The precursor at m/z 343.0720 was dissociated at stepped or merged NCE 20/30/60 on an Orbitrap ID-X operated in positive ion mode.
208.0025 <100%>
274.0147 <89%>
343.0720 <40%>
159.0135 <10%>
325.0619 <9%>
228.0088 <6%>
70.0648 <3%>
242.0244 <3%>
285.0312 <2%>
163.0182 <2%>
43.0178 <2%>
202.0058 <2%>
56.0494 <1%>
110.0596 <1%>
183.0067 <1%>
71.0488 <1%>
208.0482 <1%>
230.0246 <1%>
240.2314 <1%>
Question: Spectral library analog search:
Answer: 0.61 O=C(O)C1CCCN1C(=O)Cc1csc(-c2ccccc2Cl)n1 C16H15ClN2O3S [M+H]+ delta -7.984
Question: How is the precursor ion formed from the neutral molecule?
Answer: [M+H]+
Question: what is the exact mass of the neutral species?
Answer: 342.0650
Question: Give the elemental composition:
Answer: C15H13F3N2O2S
Question: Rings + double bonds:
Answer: 9
Question: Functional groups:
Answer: amide; alcohol; benzene ring; thiazole; trifluoromethyl
Question: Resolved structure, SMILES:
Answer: CC1(O)CN(C(=O)c2nc(-c3cccc(C(F)(F)F)c3)cs2)C1
